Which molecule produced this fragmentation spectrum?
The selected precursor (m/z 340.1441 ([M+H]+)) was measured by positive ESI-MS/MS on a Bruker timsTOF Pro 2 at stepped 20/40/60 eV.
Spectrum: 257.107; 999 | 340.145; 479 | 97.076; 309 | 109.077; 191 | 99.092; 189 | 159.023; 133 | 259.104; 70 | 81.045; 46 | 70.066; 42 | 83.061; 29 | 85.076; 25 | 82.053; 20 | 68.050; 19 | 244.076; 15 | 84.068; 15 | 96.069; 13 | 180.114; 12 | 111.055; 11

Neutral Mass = 339.1365
Precursor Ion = C14H22N5O3S+
Fragments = 257.107 C10H17N4O2S+; 109.077 C6H9N2+; 99.092 C5H11N2+; 97.076 C5H9N2+; 81.045 C4H5N2+
Formula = C14H21N5O3S
Smiles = C#CCNC(=O)CN1CCN(S(=O)(=O)c2cnn(CC)c2)CC1
